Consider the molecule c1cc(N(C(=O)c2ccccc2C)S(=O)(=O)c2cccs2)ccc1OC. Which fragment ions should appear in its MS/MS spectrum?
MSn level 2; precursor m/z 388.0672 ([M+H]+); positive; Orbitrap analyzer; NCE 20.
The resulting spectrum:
MZ=119.0488|INT=58 "C8H7O+"; MZ=204.0476|INT=3; MZ=224.0830|INT=10 "C15H12O2+"; MZ=240.1018|INT=13 "C15H14NO2+"; MZ=241.1096|INT=100 "C15H15NO2+"; MZ=388.0674|INT=2 "C19H18NO4S2+"
